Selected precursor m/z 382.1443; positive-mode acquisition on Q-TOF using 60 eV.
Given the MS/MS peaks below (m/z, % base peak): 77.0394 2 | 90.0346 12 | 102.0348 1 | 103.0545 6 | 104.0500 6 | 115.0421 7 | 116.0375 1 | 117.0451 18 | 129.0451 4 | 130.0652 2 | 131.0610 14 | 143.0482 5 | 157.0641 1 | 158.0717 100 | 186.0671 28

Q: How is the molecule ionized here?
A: [M+H]+
Q: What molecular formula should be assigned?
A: C20H20ClN5O
Q: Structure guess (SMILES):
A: Cn1cnc(-c2ccc(C(=O)N3CCNCC3c3ccccc3Cl)cc2)n1
Q: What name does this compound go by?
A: 2-(2-chlorophenyl)-1-[4-(1-methyl-1H-1,2,4-triazol-3-yl)benzoyl]piperazine
